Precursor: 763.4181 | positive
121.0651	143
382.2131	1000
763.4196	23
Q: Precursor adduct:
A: [2M+H]+
Q: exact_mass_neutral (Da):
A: 381.2052
Q: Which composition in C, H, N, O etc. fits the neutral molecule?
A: C22H27N3O3
Q: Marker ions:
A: 121.0651 = methoxybenzyl
Q: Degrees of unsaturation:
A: 11
Q: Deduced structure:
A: COc1ccc(CN(C(=O)Cc2c[nH]c3ncccc23)C(CO)C(C)C)cc1
Q: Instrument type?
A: Bruker timsTOF Pro 2
Q: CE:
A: 20/40/60 eV combined
Q: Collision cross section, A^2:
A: 273.1
